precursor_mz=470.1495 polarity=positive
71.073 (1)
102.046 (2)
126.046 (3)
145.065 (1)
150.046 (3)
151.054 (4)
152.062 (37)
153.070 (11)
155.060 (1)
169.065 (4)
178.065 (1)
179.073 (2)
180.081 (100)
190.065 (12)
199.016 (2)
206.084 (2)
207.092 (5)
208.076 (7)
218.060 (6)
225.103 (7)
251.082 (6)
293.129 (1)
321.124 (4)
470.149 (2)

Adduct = [M+H]+
Formula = C22H20F5N3O3
Fragments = 225.103 C14H13N2O+; 208.076 C14H10NO+; 190.065 C14H8N+; 180.081 C13H10N+; 153.070 C12H9+
Smiles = CC(C)(C(=O)NCC(F)(F)C(F)(F)F)C(=O)NC1C(=O)Nc2ccccc2-c2ccccc21
Instrument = Orbitrap ID-X, MSn scans merged into one pseudo-MS2
Collision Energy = stepped or merged NCE 20/30/40/60
